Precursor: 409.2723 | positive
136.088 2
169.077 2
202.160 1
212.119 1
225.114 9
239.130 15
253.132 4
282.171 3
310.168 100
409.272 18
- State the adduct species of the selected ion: [M+H]+
- Neutral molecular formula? C23H32N6O
- SMILES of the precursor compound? n1cnc(NCC(c2ccccc2)N2CCC(C)CC2)cc1N1CCN(C)C(=O)C1
- Instrument: Bruker timsTOF Pro 2
- Which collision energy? stepped 20/40/60 eV
- Collision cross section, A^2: 209.3
